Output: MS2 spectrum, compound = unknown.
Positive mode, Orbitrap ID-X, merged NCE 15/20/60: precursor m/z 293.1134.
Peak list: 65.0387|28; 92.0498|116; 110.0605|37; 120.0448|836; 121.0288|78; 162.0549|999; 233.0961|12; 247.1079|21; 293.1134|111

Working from [M+H]+: M = 293.1134 - 1.0073 = 292.1061 Da.
My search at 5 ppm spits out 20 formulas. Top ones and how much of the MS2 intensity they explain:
C14H16N2O5 +0.7 ppm, 99%
C8H17N6O4P +4.2 ppm, 99%
C7H14ClFN10 -4.9 ppm, 93%
Fragment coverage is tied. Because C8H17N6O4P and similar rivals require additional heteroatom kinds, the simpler C14H16N2O5 is chosen (+0.7 ppm; RDBE 8).
Explained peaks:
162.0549 C9H8NO2+, loss of C5H9NO3
120.0448 C7H6NO+, loss of C7H11NO4
92.0498 C6H6N+, loss of C8H11NO5
Everything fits CC(=O)Nc1ccc(C(=O)N2CCOC(C(=O)O)C2)cc1, a C14H16N2O5 molecule.
